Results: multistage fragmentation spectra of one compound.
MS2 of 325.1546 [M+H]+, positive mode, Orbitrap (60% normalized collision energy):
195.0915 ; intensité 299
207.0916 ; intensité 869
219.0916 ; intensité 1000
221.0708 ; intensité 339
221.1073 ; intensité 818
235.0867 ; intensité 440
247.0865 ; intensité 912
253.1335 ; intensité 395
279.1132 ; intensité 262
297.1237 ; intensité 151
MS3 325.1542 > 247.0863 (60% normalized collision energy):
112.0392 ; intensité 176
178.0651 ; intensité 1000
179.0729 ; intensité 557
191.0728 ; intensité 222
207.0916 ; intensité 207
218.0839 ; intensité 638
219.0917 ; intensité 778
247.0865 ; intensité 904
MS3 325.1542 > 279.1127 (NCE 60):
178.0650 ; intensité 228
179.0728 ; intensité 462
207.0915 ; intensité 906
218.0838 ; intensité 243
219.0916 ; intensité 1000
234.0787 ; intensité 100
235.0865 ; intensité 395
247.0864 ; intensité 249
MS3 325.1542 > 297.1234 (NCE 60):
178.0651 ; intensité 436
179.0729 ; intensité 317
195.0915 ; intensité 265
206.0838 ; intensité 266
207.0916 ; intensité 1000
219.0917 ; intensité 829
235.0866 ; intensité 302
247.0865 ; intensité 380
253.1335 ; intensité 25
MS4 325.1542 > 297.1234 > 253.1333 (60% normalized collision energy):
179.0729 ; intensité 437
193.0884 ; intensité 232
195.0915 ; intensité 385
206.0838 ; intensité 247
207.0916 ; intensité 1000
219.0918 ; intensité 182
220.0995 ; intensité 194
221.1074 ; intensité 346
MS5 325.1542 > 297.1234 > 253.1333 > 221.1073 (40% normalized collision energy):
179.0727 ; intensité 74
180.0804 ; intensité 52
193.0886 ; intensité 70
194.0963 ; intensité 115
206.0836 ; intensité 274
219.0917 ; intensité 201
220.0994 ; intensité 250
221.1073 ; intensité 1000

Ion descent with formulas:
C19H21N2O3+ -(C3H10O2)-> C16H11N2O+
C19H21N2O3+ -(C2H6O)-> C17H15N2O2+
C19H21N2O3+ -(C2H4)-> C17H17N2O3+ -(CO2)-> C16H17N2O+ -(CH4O)-> C15H13N2+
formula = C19H20N2O3
smiles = CCOC(=O)c1cnc2c(ccc3ccccc32)c1NCCOC
